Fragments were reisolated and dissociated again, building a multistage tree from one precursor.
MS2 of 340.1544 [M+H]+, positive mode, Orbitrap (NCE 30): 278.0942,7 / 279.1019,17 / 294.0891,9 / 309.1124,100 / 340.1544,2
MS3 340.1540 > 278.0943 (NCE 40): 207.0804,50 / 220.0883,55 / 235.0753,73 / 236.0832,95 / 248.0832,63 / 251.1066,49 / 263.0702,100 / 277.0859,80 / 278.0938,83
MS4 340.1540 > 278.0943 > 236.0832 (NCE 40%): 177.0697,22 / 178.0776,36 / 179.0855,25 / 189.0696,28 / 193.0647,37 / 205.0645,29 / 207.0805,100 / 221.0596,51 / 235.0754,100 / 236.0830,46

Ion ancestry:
C20H22NO4+ -(C2H8NO)-> C18H14O3+ -(C2H2O)-> C16H12O2+
{"formula": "C20H21NO4", "smiles": "c12c(cc3c4c1-c1ccc(OC)c(OC)c1CC4N(C)CC3)OCO2", "name": "Crebanine"}
